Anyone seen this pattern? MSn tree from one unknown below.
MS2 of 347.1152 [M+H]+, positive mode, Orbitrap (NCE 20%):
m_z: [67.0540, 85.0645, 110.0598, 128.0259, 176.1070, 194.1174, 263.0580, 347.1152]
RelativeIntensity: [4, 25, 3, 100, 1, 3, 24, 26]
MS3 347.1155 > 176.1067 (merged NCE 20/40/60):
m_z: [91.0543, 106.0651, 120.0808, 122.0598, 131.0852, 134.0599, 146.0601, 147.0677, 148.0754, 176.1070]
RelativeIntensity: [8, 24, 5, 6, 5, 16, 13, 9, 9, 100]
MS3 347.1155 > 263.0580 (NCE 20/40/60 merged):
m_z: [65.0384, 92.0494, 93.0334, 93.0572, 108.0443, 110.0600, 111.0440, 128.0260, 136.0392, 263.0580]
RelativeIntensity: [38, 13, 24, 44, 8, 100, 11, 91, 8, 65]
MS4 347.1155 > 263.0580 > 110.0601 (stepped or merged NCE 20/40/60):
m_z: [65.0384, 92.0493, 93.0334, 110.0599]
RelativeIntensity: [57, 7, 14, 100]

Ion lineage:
C18H20ClN2O3+ -(C7H6ClNO2)-> C11H14NO+
C18H20ClN2O3+ -(C5H8O)-> C13H12ClN2O2+ -(C7H4ClNO)-> C6H8NO+
Q: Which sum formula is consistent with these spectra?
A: C18H19ClN2O3
Q: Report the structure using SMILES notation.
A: Clc1ccc(NC(=O)Nc2cccc(OCC3CCCO3)c2)cc1
